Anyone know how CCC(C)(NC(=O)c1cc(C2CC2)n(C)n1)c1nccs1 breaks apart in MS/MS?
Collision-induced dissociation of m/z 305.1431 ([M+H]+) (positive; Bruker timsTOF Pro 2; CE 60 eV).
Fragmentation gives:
80.050 7
86.006 10
98.006 100
99.014 63
112.023 25
124.022 33
125.030 82
140.054 87
149.072 91
